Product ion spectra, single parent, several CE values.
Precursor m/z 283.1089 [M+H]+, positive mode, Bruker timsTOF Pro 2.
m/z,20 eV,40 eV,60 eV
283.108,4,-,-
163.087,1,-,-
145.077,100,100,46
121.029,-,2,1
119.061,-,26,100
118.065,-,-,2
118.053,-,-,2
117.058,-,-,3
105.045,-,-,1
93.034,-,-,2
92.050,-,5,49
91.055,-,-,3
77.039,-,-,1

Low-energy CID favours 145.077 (C9H9N2+), whereas high-energy CID favours 119.061 (C7H7N2+).
Fragments	145.077 C9H9N2+; 119.061 C7H7N2+
Formula	C16H14N2O3
Smiles	c1(COC(=O)c2ccc(O)cc2)cn2cccc(C)c2n1
